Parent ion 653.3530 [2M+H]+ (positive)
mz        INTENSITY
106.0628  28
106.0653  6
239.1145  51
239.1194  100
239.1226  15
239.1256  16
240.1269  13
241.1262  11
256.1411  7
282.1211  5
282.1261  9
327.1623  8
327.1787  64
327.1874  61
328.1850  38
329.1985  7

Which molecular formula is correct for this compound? C18H22N4O2
Fragmentation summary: 239.1194 C15H15N2O+, 106.0653 C7H8N+
Connectivity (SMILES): N(Cc1ccc(NC(=O)CCc2cccnc2)cc1)C(=O)NCC
Which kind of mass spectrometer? Bruker timsTOF Pro 2
Collision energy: 40 eV
